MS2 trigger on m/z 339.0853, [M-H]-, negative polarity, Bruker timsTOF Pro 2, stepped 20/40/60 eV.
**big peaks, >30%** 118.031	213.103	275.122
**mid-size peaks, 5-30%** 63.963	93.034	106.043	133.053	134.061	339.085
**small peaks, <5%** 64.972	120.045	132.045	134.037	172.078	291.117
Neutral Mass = 340.0915
Precursor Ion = C15H19N2O3S2-
Fragments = 134.061 C8H8NO-, 133.053 C8H7NO-, 132.045 C8H6NO-, 118.031 C7H4NO-, 63.963 O2S-
Formula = C15H20N2O3S2
Rdbe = 7
Groups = sulfonamide, thioether, benzene ring
Smiles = CCSC1CCC(NS(=O)(=O)Cc2noc3ccccc23)C1
